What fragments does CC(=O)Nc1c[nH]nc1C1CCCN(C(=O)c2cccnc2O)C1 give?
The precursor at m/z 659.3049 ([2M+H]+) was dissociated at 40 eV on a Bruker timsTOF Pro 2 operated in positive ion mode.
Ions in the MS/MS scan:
- high [>30%]: 330.1567 [C16H20N5O3+]
- mid [5-30%]: 209.1398 [C10H17N4O+] / 288.1458 [C14H18N5O2+]
Collision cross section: 241.6
